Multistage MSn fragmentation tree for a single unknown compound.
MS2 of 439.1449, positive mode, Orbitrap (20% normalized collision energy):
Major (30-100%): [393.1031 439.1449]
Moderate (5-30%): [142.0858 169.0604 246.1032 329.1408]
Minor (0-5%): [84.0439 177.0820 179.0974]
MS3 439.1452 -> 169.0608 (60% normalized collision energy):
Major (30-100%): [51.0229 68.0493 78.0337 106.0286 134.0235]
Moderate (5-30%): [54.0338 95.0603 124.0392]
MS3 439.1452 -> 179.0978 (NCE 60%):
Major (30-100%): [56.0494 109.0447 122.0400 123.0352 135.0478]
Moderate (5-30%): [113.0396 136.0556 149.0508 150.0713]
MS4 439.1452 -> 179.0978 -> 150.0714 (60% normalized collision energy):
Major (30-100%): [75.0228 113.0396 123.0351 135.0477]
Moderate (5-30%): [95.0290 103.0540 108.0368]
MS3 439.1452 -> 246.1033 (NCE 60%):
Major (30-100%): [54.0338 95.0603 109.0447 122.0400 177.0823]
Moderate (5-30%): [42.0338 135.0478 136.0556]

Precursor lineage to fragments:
C19H24FN4O5S+ -(C12H15FN2O2S)-> C7H9N2O3+
C19H24FN4O5S+ -(C9H12N2O5S)-> C10H12FN2+ -(CH3N)-> C9H9FN+
adduct: [M+H]+
formula: C19H23FN4O5S
smiles: CCOC(=O)C1=CN(CC(=O)N2CCN(c3ccc(F)cc3)CC2)S(=O)(=O)N=C1C
